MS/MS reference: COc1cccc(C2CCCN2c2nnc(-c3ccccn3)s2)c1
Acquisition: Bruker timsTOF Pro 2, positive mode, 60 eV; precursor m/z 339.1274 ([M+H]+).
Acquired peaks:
**INTENSE (> 30 %)** 91.0549 [C7H7+] / 103.0548 [C8H7+] / 121.0655 [C8H9O+] / 128.0627 [C10H8+] / 129.0705 [C10H9+] / 131.0499 [C9H7O+] / 146.0735
**MODERATE (5–30 %)** 77.0390 [C6H5+] / 78.0342 [C5H4N+] / 105.0452 / 105.0705 [C8H9+] / 107.0500 [C7H7O+] / 115.0550 [C9H7+] / 117.0704 [C9H9+] / 127.0550 [C10H7+] / 145.0654 [C10H9O+]
